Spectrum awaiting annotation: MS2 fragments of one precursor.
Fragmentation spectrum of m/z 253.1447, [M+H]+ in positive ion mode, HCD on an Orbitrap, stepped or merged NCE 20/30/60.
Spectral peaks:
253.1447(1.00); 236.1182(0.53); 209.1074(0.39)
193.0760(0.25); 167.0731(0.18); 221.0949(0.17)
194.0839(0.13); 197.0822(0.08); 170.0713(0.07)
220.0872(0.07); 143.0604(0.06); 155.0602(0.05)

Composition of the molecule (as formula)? C15H16N4
Suggested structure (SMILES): CC1CCN(c2cccc(-n3cccn3)c2C#N)C1
